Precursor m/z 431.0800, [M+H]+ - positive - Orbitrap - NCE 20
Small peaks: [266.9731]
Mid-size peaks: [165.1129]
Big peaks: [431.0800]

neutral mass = 430.0728
formula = C16H18BrF3N6
groups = pyridine; piperazine; pyrimidine; trifluoromethyl; aryl bromide
smiles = CN(C)c1ccnc(N2CCN(c3ncc(Br)cc3C(F)(F)F)CC2)n1
